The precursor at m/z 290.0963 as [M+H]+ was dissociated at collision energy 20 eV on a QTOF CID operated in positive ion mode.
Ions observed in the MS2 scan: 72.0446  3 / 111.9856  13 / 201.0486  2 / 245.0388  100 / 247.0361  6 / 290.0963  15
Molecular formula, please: C14H15N3O2S. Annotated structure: Cc1ccc(NC(=O)c2cscn2)cc1C(=O)N(C)C.
